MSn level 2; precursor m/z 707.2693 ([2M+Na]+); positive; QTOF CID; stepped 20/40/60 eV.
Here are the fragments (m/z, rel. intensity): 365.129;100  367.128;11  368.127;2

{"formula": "C19H22N2O2S"}
